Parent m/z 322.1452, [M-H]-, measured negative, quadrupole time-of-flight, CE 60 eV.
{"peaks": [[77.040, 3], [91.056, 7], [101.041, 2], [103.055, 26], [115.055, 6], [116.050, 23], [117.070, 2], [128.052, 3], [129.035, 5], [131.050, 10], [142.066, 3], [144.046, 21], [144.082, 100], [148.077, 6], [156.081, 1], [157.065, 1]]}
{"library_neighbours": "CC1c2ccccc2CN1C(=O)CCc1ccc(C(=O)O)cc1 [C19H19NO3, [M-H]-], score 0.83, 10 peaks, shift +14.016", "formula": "C20H21NO3", "smiles": "CCC1c2ccccc2CN1C(=O)CCc1ccccc1C(=O)O"}
